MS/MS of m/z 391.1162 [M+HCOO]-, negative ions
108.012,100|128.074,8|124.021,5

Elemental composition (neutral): C12H21F3N2O4S
Fragment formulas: 128.074 C6H10NO2-, 108.012 C2H6NO2S-
Structure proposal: CC(C)C(O)C(=O)N1CC(C(F)(F)F)C(S(=O)(=O)N(C)C)C1
Which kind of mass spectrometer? Bruker timsTOF Pro 2
Which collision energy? 40 eV
CCS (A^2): 176.6
